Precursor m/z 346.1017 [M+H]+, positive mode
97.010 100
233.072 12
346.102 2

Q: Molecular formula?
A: C17H16FN3O2S
Q: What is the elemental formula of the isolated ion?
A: C17H17FN3O2S+
Q: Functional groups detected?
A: amide; benzene ring; thiophene; pyrazole; aryl fluoride
Q: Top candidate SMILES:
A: N(Cc1cccs1)C(=O)c1nn(-c2ccc(F)cc2)cc1OCC
Q: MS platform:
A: Orbitrap ID-X
Q: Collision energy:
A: NCE 20%
